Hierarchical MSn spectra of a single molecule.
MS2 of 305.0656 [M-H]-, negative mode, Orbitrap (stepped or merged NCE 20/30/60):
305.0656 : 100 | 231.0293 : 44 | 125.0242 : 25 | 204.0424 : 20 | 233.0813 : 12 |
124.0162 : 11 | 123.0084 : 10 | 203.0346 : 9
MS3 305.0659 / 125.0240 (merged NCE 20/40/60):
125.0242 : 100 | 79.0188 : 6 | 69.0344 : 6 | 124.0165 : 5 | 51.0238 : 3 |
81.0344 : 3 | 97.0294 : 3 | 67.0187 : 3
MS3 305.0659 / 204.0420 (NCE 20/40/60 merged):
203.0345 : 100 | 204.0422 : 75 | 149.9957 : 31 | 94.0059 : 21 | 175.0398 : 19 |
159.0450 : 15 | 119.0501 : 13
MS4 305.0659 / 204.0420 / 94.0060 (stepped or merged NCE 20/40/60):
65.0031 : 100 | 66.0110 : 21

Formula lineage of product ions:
C15H13O7-, minus C9H8O4 gives C6H5O3-
C15H13O7-, minus C4H5O3 gives C11H8O4-, minus C6H6O2 gives C5H2O2-
Anyone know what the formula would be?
C15H14O7
Compound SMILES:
CCOC(=O)c1ccc(CC(=O)c2ccc(O)c(O)c2O)o1
